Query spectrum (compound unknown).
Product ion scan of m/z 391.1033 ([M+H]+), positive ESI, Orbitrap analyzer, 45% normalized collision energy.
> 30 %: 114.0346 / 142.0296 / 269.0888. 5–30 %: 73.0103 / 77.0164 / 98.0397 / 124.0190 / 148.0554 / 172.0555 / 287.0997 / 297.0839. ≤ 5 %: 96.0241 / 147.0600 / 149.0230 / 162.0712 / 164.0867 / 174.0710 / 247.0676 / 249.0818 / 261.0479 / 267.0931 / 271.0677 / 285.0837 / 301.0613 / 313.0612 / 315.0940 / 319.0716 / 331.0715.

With [M+H]+ as the ion type, we get M = 391.1033 - 1.0073 = 390.0960.
89 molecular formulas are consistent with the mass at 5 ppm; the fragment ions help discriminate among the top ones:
C18H16F2N4O2S -0.5 ppm, 100%
C9H18F3N8O2PS -0.7 ppm, 100%
C19H20FN2O2PS -1.8 ppm, 99%
Parsimony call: C18H16F2N4O2S (-0.5 ppm, RDBE 12) beats C9H18F3N8O2PS, which covers the fragments equally but needs more heteroatom kinds.
Sub-formulas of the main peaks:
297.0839 C17H11F2N2O+, loss of CH6N2OS
287.0997 C16H13F2N2O+, loss of C2H4N2OS
269.0888 C16H11F2N2+, loss of C2H6N2O2S
172.0555 C11H7FN+, loss of C7H10FN3O2S
148.0554 C9H7FN+, loss of C9H10FN3O2S
124.0190 C6H3FNO+, loss of C12H14FN3OS
98.0397 C5H5FN+, loss of C13H12FN3O2S
77.0164 CH5N2S+, loss of C17H12F2N2O2
73.0103 C3H5S+, loss of C15H12F2N4O2
Explained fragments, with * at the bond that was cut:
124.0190 *C(=O)c1ccc(F)cn1
98.0397 *c1ccc(F)cn1
77.0164 *N=C(N)S*
In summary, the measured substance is C(=O)(Nc1ccc(F)c(C23COCC2CSC(N)=N3)c1)c1ccc(F)cn1, of composition C18H16F2N4O2S.
